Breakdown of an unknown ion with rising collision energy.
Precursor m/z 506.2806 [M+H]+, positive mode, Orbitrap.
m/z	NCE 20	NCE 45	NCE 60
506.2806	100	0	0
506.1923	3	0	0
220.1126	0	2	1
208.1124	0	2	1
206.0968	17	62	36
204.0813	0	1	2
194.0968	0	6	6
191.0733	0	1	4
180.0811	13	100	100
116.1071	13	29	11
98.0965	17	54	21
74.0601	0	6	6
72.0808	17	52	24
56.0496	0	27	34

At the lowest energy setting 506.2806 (C33H36N3O2+) is the base peak; at the highest, 180.0811 (C13H10N+) is.
1. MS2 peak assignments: 206.0968 C15H12N+, 180.0811 C13H10N+, 116.1071 C6H14NO+, 98.0965 C6H12N+, 72.0808 C4H10N+, 56.0496 C3H6N+
2. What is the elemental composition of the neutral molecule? C33H35N3O2
3. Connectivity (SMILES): CC(C)NCC(O)COC(Cn1c2ccccc2c2ccccc21)Cn1c2ccccc2c2ccccc21
